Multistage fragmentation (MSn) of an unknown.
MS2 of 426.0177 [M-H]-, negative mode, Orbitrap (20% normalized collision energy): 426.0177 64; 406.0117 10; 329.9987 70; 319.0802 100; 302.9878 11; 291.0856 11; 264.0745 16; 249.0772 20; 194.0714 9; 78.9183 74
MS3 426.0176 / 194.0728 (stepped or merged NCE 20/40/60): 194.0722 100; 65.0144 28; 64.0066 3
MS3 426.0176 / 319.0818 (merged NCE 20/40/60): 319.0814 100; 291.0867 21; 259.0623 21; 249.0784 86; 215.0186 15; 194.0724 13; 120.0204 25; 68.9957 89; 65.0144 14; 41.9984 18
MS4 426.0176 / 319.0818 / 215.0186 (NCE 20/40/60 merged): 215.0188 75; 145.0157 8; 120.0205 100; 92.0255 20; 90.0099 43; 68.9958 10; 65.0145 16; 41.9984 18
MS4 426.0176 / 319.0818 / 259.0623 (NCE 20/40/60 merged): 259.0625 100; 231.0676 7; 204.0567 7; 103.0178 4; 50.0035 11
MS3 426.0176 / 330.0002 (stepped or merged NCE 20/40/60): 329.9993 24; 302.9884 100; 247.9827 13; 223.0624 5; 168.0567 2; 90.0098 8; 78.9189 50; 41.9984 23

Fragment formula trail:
C16H12BrF3N5O-, minus CH2BrN gives C15H10F3N4O-, minus F3H3 gives C15H7N4O-
C16H12BrF3N5O-, minus C3H3F3 gives C13H9BrN5O-
formula: C16H13BrF3N5O
smiles: C(=O)(NCC#N)c1nn2c(c1Br)NC(c1ccccc1)CC2C(F)(F)F
